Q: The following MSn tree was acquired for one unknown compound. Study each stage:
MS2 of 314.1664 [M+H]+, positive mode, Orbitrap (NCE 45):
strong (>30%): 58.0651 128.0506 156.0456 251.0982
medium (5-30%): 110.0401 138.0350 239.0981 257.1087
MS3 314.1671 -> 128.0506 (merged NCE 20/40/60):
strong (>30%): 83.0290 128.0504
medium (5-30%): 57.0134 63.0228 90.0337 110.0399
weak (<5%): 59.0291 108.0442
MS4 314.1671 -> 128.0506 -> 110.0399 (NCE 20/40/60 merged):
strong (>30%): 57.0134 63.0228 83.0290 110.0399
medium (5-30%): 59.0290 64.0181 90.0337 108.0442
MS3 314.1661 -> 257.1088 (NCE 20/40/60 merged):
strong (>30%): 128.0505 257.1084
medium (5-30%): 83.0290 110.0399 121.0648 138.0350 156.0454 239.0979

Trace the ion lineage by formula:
C18H21FN3O+ -(C3H7N)-> C15H14FN2O+
FORMULA	C18H20FN3O
SMILES	c1ccc(NC(=O)c2ccc(F)c(C)n2)c2c1CN(CC)CC2
